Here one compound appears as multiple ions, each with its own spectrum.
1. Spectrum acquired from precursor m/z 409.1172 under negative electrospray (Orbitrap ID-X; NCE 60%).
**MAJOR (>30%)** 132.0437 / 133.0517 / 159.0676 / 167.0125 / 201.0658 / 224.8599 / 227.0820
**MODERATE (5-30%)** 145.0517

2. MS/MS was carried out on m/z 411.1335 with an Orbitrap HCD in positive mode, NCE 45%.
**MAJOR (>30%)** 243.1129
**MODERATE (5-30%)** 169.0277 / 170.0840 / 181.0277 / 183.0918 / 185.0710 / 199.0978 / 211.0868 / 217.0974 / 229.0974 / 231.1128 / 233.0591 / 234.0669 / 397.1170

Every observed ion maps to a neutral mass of 410.1245 from 409.1172 as [M-H]-; 410.1262 from 411.1335 as [M+H]+.
Write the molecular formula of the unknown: C20H19ClN6O2
Give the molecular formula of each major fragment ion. from the [M-H]- precursor, 167.0125 C6H4ClN4-, 159.0676 C8H7N4-, 145.0517 C7H5N4-, 133.0517 C6H5N4-, 132.0437 C6H4N4-
Top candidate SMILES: COC(=O)c1ccc2nc(C3CCN(c4ncnc5[nH]cc(Cl)c45)CC3)[nH]c2c1
